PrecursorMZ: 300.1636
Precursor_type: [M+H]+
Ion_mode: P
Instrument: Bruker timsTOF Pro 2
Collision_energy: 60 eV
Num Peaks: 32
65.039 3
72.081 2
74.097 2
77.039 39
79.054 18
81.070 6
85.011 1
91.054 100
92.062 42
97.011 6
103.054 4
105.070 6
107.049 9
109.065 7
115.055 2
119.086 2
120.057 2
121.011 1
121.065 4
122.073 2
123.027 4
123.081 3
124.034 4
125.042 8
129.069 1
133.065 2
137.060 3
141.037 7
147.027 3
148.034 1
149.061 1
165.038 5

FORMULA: C15H25NO3S
GROUPS: sulfonamide, benzene ring
SMILES: CCCOc1cc(C)c(C)cc1S(=O)(=O)N(CC)CC
